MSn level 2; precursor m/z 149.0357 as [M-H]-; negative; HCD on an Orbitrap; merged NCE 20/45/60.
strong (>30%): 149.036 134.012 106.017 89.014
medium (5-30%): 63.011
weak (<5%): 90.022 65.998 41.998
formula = C7H6N2O2
name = 3-Pyridinecarbonitrile, 1,2-dihydro-4-methoxy-2-oxo-
smiles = COc1cc[nH]c(=O)c1C#N
